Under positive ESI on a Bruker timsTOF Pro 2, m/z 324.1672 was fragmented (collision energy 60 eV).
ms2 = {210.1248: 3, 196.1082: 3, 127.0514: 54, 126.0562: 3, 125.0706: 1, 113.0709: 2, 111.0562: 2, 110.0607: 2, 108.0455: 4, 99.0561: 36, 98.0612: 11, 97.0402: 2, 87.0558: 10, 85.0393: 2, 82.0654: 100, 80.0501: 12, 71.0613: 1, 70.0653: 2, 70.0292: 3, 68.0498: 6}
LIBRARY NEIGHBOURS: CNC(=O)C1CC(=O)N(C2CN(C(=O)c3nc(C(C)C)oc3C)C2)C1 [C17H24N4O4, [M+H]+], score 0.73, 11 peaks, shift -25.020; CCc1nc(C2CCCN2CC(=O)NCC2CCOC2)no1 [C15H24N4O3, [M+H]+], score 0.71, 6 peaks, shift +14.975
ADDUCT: [M+H]+
FORMULA: C14H21N5O4
FRAGMENTS: 127.0514 C5H7N2O2+; 108.0455 C6H6NO+; 99.0561 C4H7N2O+; 98.0612 C5H8NO+; 87.0558 C3H7N2O+; 82.0654 C5H8N+; 80.0501 C5H6N+; 68.0498 C4H6N+
SMILES: CCn1cc(OC2CN(CC(=O)N3CCNC3=O)CC2O)cn1
